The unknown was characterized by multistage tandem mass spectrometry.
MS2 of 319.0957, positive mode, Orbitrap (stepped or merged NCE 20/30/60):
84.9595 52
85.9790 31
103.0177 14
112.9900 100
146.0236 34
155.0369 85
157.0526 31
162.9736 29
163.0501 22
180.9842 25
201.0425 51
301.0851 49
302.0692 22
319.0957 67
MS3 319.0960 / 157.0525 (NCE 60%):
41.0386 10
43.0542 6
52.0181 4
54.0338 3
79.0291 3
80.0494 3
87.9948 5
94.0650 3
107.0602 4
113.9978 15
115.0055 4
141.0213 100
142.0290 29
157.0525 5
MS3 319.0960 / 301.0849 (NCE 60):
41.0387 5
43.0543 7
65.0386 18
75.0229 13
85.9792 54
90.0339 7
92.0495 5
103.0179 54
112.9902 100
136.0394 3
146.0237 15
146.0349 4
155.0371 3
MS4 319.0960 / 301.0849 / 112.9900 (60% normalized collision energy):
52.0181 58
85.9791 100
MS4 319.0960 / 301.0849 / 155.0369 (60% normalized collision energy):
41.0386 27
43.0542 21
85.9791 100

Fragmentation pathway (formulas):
C15H16ClN4O2+, minus C8H6N2O2 gives C7H10ClN2+
C15H16ClN4O2+, minus H2O gives C15H14ClN4O+, minus C11H12N2O gives C4H2ClN2+
C15H16ClN4O2+, minus H2O gives C15H14ClN4O+, minus C8H6N2O gives C7H8ClN2+
ADDUCT	[M+H]+
FORMULA	C15H15ClN4O2
SMILES	N(C(=O)c1nc(C(C)C)ncc1Cl)c1ccc(C(N)=O)cc1
